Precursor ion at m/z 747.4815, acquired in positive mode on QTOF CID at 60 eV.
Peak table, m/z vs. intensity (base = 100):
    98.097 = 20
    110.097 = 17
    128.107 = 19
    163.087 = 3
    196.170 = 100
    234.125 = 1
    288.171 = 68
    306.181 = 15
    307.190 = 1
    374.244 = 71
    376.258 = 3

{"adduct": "[2M+H]+", "formula": "C21H31N3O3", "rdbe": "8", "smiles": "CNC(=O)c1cccc(NC(=O)C(C)N2CCC(OC3CCCC3)CC2)c1"}
